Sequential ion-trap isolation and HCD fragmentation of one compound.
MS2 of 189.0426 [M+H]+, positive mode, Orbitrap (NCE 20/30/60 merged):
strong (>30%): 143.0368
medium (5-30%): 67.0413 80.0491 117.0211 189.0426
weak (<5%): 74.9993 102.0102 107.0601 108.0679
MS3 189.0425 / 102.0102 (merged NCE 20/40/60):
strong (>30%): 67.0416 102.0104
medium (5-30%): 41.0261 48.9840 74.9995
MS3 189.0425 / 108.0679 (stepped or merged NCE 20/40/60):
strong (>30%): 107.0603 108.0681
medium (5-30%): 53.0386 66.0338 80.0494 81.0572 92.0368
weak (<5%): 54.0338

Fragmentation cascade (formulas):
C7H10ClN2O2+, minus CH2ClO2 gives C6H8N2+
Question: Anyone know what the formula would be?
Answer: C7H9ClN2O2
Question: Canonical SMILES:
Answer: OC(=O)C(C)n1ncc(Cl)c1C
